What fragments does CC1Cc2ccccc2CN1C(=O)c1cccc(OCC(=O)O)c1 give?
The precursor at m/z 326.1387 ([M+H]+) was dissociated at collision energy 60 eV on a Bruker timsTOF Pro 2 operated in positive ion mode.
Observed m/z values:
Product m/z | INTENSITY
77.039 | 26
81.034 | 16
91.055 | 100
92.026 | 22
93.033 | 16
109.029 | 33
115.055 | 17
116.062 | 28
121.029 | 17
129.070 | 14
151.039 | 17
179.035 | 19
Ion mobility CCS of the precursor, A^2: 177.9
